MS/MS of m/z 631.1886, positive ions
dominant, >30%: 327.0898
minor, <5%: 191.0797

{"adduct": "[2M+Na]+", "neutral_mass": "304.0994", "formula": "C14H16N4O2S", "instrument": "Bruker timsTOF Pro 2", "collision_energy": "stepped 20/40/60 eV", "ccs": "244.7"}
